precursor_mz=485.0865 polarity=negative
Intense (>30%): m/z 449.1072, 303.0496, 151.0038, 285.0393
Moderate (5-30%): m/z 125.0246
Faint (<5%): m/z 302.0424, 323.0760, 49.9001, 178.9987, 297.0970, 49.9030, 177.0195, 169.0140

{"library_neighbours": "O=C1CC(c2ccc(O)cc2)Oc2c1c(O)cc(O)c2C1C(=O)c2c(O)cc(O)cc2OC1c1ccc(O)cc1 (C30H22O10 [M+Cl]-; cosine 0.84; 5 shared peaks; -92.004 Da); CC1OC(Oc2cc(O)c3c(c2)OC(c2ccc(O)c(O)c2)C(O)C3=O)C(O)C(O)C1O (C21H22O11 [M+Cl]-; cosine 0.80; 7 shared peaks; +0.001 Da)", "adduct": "[M+Cl]-", "formula": "C21H22O11", "fragments": "449.1072 C21H21O11-; 302.0424 C15H10O7-; 151.0038 C7H3O4-; 125.0246 C6H5O3-", "rdbe": "11", "np_class": "Shikimates and Phenylpropanoids > Flavonoids > Dihydroflavonols", "smiles": "CC1OC(OC2C(=O)c3c(O)cc(O)cc3OC2c2ccc(O)c(O)c2)C(O)C(O)C1O", "name": "Astilbin", "instrument": "Orbitrap ID-X", "collision_energy": "NCE 20%"}
